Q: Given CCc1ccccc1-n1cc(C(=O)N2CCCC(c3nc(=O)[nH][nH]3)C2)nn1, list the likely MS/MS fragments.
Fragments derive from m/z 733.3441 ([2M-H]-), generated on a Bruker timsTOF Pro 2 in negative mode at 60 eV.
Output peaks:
- S (above 30% of base peak): 167.094 [C7H11N4O-]; 167.086; 239.118
CCS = 257.6
